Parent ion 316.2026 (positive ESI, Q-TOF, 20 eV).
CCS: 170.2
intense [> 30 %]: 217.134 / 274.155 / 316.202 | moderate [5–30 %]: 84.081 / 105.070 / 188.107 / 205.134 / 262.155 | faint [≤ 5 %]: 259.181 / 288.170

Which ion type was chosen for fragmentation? [M+H]+. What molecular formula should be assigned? C18H25N3O2. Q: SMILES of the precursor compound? CC1CCN1CC(=O)NCc1cccc(CN2CCCC2=O)c1. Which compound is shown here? 2-(2-methylazetidin-1-yl)-N-({3-[(2-oxopyrrolidin-1-yl)methyl]phenyl}methyl)acetamide.
